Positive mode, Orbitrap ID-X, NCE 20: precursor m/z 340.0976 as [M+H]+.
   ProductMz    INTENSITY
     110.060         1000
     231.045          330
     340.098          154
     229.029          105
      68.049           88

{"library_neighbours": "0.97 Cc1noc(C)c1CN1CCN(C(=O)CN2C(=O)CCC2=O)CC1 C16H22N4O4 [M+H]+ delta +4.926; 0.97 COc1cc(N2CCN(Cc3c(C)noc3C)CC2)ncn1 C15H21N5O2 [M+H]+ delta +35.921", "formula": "C16H19Cl2N3O", "groups": "tertiary amine, aniline nitrogen, benzene ring, piperazine, aryl chloride", "name": "1-(2,3-dichlorophenyl)-4-[(3,5-dimethyl-1,2-oxazol-4-yl)methyl]piperazine", "smiles": "Cc1noc(C)c1CN1CCN(c2cccc(Cl)c2Cl)CC1"}
